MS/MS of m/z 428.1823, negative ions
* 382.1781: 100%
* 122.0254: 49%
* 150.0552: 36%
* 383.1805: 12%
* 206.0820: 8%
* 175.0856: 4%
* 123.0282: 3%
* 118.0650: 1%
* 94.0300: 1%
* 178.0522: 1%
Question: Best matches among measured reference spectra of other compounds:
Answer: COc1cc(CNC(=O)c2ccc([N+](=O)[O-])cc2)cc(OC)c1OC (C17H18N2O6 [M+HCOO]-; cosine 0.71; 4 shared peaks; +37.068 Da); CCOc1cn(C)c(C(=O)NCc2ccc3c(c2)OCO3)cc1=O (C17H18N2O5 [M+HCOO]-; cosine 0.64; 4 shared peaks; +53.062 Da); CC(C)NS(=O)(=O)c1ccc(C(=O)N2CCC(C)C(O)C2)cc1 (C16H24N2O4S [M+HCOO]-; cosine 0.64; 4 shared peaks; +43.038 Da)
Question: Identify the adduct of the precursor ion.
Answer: [M+HCOO]-
Question: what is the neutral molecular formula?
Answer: C21H25N3O4
Question: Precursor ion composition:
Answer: C22H26N3O6-
Question: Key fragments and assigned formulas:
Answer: 382.1781 C21H24N3O4-, 150.0552 C8H8NO2-, 122.0254 C6H4NO2-
Question: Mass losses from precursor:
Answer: CH2O2 (formic acid from the adduct) to 382.1781
Question: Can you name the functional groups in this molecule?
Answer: amide; tertiary amine; benzene ring
Question: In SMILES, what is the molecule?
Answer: CNC(=O)c1ccc(CN(C)C(C)C(=O)Nc2ccc3c(c2)OCCO3)cc1
Question: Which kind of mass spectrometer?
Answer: Bruker timsTOF Pro 2
Question: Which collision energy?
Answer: 20/40/60 eV combined
Question: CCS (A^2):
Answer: 206.0
